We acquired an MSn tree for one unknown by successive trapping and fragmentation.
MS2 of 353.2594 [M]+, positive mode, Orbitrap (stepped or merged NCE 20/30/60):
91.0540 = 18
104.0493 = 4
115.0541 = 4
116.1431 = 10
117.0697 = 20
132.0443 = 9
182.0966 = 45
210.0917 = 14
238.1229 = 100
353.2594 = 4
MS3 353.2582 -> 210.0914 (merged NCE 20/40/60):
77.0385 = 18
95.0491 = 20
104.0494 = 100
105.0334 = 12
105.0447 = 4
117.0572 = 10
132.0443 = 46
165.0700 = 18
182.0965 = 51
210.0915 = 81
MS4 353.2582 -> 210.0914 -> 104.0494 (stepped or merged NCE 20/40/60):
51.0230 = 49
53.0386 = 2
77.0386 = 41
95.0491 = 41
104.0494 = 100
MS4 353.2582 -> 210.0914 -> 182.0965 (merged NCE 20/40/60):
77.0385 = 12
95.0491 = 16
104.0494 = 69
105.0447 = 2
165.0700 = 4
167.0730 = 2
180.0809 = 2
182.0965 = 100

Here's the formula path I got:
C23H33N2O+ -(C9H21N)-> C14H12NO+ -(C7H6O)-> C7H6N+
C23H33N2O+ -(C9H21N)-> C14H12NO+ -(CO)-> C13H12N+
1. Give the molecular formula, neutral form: C23H33N2O+
2. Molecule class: Benzenoids > Benzene and substituted derivatives > Diphenylmethanes
3. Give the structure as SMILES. CC(C)[N+](C)(CCC(C(N)=O)(c1ccccc1)c1ccccc1)C(C)C
4. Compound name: isopropamide
